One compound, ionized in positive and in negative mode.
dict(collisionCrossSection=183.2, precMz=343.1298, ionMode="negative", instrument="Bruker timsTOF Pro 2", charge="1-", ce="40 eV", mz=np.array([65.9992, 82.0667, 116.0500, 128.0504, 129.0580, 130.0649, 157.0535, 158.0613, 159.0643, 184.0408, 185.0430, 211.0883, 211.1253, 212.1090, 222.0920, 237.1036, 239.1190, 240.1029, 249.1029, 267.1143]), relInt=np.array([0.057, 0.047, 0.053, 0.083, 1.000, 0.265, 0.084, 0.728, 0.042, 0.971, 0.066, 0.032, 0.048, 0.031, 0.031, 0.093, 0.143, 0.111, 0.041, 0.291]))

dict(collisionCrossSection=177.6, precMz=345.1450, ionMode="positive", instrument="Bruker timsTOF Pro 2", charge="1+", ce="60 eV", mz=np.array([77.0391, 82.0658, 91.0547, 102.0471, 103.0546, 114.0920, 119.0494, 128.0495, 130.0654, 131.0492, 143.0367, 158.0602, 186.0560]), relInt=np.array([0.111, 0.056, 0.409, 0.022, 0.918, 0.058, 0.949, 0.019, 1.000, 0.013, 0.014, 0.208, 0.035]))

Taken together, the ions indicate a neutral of 344.1371 from 343.1298 as [M-H]-; 344.1377 from 345.1450 as [M+H]+.
1. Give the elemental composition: C18H20N2O5
2. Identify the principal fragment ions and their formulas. from the [M-H]- precursor, 267.1143 C16H15N2O2-, 239.1190 C15H15N2O-, 184.0408 C11H6NO2-, 158.0613 C10H8NO-, 129.0580 C9H7N-
3. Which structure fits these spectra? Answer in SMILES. COCC1(C(=O)O)CCCN1C(=O)c1ncoc1-c1ccc(C)cc1
4. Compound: 2-(methoxymethyl)-1-[5-(4-methylphenyl)-1,3-oxazole-4-carbonyl]pyrrolidine-2-carboxylic acid
